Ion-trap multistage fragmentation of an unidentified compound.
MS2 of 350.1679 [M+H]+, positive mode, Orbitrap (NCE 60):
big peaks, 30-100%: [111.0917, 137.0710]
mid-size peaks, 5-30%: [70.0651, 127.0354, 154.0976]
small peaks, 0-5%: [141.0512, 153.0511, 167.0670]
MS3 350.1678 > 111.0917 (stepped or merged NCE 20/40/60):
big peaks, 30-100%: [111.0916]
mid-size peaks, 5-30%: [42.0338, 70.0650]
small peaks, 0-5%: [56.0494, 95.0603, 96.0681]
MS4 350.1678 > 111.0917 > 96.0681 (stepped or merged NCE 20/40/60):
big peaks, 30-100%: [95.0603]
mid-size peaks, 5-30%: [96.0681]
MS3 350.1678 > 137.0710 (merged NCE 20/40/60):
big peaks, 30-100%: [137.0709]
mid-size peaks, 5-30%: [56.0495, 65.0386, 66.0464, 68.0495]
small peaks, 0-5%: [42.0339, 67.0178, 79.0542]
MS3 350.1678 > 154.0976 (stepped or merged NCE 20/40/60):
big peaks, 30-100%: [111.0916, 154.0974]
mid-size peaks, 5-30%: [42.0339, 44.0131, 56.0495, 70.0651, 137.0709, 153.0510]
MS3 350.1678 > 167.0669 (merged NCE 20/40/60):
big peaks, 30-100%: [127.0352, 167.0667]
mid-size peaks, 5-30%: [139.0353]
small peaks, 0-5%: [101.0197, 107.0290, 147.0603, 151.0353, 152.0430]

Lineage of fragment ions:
C18H22F2N3O2+ -(C12H11F2NO2)-> C6H11N2+ -(CH3)-> C5H8N2+
C18H22F2N3O2+ -(C11H13F2NO)-> C7H9N2O+
C18H22F2N3O2+ -(C11H10F2O)-> C7H12N3O+
C18H22F2N3O2+ -(C8H13N3O2)-> C10H9F2+
1. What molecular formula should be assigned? C18H21F2N3O2
2. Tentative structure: Cc1nn(C)c(C)c1C(=O)NC1(c2ccc(F)cc2F)CCOCC1
